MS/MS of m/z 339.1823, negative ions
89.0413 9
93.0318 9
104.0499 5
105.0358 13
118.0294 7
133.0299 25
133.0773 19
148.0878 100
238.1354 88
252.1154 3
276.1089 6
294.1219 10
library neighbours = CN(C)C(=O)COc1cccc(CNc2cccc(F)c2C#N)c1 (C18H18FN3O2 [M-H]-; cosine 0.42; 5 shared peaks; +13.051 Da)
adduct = [M-H]-
neutral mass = 340.1899
formula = C19H24N4O2
smiles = CN(C)C(=O)COc1ccccc1CNc1ccnc(C2(C)CC2)n1
name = N,N-dimethyl-2-[2-({[2-(1-methylcyclopropyl)pyrimidin-4-yl]amino}methyl)phenoxy]acetamide
instrument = Bruker timsTOF Pro 2
collision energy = 40 eV
ccs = 186.7
